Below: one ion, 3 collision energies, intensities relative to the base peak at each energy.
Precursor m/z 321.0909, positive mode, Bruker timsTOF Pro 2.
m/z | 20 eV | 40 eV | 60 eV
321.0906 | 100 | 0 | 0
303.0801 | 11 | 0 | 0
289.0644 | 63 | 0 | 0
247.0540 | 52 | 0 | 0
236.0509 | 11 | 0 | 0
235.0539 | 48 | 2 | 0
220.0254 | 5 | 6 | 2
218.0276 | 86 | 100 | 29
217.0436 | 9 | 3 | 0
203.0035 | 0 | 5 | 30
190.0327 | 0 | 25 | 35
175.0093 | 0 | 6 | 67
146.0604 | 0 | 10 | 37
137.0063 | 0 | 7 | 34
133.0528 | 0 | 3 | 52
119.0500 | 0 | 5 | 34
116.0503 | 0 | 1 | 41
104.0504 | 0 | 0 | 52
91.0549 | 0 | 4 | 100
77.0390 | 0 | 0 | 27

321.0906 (C15H17N2O4S+) dominates at low energy and 91.0549 (C7H7+) at high energy.
- State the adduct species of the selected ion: [M+H]+
- Annotate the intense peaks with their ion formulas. 303.0801 C15H15N2O3S+; 289.0644 C14H13N2O3S+; 247.0540 C12H11N2O2S+; 235.0539 C11H11N2O2S+; 218.0276 C11H8NO2S+; 203.0035 C10H5NO2S+; 190.0327 C10H8NOS+; 175.0093 C9H5NOS+
- What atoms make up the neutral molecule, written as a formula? C15H16N2O4S
- Structure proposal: COC(=O)CCNC(=O)c1csc(-c2ccccc2OC)n1
